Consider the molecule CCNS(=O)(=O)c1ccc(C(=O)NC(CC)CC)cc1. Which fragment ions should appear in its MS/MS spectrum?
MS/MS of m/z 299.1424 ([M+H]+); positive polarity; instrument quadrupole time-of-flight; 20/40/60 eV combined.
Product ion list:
# 30-100%
229.0647 [C9H13N2O3S+],299.1435 [C14H23N2O3S+]
# 5-30%
77.0394 [C6H5+],103.0185 [C7H3O+],122.0606 [C7H8NO+],148.0764,212.0381 [C9H10NO3S+]
# 0-5%
79.9808 [H2NO2S+],105.0342 [C7H5O+],120.0448 [C7H6NO+],121.0291,141.0011 [C6H5O2S+],184.0071 [C7H6NO3S+]
CCS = 176.6
